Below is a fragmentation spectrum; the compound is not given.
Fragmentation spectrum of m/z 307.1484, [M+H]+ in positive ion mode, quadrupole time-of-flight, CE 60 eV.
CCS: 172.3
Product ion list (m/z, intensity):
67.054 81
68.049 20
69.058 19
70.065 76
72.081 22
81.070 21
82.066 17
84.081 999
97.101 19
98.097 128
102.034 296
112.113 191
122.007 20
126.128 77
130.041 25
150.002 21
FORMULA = C16H22N2O2S
SMILES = C(C)C1CCC(C)N1CCS(=O)(=O)c1ccc(C#N)cc1
NAME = 4-[2-(2-ethyl-5-methylpyrrolidin-1-yl)ethanesulfonyl]benzonitrile
